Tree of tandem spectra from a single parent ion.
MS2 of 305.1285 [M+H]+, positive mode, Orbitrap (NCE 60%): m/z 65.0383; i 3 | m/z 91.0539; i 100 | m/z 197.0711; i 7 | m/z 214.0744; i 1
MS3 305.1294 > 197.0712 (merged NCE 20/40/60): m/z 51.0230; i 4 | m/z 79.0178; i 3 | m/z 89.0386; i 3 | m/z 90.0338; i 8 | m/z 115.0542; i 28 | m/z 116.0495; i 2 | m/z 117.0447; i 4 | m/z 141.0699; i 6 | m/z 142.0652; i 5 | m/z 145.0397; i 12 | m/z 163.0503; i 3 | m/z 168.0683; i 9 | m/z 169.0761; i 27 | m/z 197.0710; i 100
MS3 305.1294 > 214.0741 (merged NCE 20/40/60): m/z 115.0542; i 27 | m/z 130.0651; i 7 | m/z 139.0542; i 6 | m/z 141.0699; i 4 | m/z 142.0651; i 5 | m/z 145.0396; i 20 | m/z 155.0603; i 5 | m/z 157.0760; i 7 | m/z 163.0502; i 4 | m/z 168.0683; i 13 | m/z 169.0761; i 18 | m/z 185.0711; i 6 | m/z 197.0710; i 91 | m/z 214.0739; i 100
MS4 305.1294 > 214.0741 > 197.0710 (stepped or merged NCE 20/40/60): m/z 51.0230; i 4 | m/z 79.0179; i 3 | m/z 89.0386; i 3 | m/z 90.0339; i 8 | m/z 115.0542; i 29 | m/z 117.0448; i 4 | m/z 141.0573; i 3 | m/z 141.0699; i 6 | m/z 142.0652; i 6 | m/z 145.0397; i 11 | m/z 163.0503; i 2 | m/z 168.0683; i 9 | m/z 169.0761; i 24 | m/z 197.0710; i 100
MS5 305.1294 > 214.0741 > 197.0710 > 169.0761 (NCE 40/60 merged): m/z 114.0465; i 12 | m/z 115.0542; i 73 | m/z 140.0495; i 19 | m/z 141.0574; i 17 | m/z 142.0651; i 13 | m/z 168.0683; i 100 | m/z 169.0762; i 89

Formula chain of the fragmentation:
C19H17N2O2+ -(C7H8O)-> C12H9N2O+
C19H17N2O2+ -(C7H7)-> C12H10N2O2+ -(HO)-> C12H9N2O+ -(CO)-> C11H9N2+
Which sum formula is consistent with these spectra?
C19H16N2O2
Give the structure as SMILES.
OCc1ccc(-c2nn(Cc3ccccc3)c3ccccc23)o1
Putative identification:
yc-1
